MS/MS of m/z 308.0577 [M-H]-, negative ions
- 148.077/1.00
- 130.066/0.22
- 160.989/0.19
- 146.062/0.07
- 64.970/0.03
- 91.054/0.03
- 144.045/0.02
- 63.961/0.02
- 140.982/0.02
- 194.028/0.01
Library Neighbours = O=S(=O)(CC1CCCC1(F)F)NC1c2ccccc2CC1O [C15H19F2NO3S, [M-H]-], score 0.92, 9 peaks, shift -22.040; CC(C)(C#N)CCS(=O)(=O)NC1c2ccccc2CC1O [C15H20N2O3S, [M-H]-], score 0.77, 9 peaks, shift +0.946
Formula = C12H14F3NO3S
Fragments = 160.989 C3H4F3O2S-, 148.077 C9H10NO-, 130.066 C9H8N-
Smiles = O=S(=O)(CCC(F)(F)F)NC1c2ccccc2CC1O
Instrument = Bruker timsTOF Pro 2
Collision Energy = 40 eV
Ccs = 171.8
